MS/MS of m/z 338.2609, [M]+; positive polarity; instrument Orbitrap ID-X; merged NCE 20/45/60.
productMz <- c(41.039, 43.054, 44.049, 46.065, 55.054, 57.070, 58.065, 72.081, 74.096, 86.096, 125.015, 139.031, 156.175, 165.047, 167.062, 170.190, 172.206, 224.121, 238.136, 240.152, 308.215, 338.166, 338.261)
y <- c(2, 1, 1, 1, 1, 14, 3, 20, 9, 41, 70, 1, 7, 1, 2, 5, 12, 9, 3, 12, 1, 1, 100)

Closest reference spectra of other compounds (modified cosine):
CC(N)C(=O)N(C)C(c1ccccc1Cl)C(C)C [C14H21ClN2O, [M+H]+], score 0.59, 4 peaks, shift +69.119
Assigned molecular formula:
C21H37ClN+
Q: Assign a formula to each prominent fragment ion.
240.152 C14H23ClN+; 224.121 C13H19ClN+; 172.206 C11H26N+; 125.015 C7H6Cl+; 86.096 C5H12N+; 74.096 C4H12N+; 72.081 C4H10N+; 57.070 C4H9+
Classification:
Benzenoids > Benzene and substituted derivatives > Phenylbutylamines
Detected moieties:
quaternary ammonium; benzene ring; aryl chloride
Putative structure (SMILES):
CCCCCCC[N+](CC)(CC)CCCCc1ccc(Cl)cc1
Which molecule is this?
Clofilium
